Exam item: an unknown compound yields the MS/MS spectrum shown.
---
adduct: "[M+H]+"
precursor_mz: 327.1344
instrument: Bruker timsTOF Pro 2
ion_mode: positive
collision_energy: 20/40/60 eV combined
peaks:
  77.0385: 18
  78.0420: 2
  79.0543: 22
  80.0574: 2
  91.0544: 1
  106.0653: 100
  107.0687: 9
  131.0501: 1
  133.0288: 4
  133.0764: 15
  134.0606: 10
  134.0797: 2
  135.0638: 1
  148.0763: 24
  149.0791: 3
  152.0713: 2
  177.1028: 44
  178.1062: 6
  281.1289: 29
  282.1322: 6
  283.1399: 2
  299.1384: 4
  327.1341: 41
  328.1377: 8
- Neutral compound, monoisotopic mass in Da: 326.1267
- What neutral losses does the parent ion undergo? CH2O2 (formic acid (or H2O + CO)) to 281.1289
- What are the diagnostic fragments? 77.0385 = phenyl
- Top-ranked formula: C18H18N2O4
- Translate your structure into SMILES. c1ccc2c(c1)OCCN(C(=O)c1cc(C)cc(C)n1)C2C(=O)O
